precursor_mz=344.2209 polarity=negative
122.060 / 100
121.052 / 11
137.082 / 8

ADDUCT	[M-H]-
NEUTRAL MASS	345.2277
FORMULA	C17H27N7O
RDBE	8
SMILES	Cc1nn(C(C)(C)C)cc1C(C)NC(=O)Nc1cnc(N(C)C)nc1
INSTRUMENT	Bruker timsTOF Pro 2
COLLISION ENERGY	60 eV
CCS	199.5
